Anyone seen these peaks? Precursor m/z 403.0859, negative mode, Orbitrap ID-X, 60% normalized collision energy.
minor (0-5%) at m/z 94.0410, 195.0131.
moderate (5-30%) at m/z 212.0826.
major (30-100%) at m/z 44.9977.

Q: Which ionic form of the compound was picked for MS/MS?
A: [M+HCOO]-
Q: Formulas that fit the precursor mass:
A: C17H12F2N4O3 (-0.1 ppm), C11H20ClFN4O4S (-0.2 ppm), C15H14F4N4S (+0.5 ppm), C12H21ClF5O2P (-3.0 ppm); 65 CHNOPSFCl formulas within 5 ppm
Q: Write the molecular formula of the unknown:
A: C17H12F2N4O3
Q: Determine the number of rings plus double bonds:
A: 13
Q: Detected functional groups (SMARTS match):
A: amide, benzene ring, pyridine, pyrimidine, aryl fluoride
Q: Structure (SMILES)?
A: O=c1c(C(=O)Nc2ncccn2)cn2c3c(c(F)c(F)cc13)OCC2C
